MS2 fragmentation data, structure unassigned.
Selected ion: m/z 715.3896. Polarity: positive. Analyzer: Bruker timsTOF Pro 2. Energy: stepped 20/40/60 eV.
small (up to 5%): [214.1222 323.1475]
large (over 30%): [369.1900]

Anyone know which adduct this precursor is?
[2M+Na]+
Formula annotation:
C18H26N4O3
Structure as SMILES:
CCOC(=O)c1c[nH]n(C2CCN(C(=O)C3=CCCCC3)CC2)c1=N
